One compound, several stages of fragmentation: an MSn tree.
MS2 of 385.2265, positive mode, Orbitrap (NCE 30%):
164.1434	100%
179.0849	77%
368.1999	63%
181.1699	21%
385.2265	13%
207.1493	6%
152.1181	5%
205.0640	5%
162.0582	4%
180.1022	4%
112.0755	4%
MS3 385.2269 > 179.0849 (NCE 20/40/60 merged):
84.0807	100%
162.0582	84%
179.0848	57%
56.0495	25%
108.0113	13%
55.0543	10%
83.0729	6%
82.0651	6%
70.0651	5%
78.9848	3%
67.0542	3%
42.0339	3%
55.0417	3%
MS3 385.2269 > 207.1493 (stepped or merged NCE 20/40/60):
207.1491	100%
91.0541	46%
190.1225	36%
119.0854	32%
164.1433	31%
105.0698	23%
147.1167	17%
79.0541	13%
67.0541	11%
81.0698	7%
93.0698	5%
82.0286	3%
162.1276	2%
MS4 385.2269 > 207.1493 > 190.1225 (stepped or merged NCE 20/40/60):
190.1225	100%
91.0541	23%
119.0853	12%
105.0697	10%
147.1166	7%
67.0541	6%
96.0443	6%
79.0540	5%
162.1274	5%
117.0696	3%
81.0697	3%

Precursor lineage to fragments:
C18H33N4O3S+ -(C12H18N2O)-> C6H15N2O2S+
C18H33N4O3S+ -(C6H14N2O2S)-> C12H19N2O+ -(H3N)-> C12H16NO+
In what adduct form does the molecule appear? [M+H]+. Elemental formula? C18H32N4O3S. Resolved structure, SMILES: CS(=O)(=O)N1CCCC1CNC(=O)NCC1(N)C2CC3CC(C2)CC1C3.
